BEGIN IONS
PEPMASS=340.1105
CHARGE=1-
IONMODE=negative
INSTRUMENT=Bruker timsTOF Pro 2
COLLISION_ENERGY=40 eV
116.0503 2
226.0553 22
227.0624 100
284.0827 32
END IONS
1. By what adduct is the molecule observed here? [M-H]-
2. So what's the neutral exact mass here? 341.1176
3. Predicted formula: C18H16FN3O3
4. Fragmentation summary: 227.0624 C13H8FN2O-; 226.0553 C13H7FN2O-
5. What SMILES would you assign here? CCC(=O)NCC(=O)Nc1ccc2nc(-c3ccc(F)cc3)oc2c1
